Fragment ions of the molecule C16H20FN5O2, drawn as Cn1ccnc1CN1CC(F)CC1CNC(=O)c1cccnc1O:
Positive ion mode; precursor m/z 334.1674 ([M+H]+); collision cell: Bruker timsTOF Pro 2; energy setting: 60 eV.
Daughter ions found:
80.0501 2
82.0651 2
94.0291 10
94.0655 20
95.0607 100
102.0717 8
114.0720 9
122.0240 48
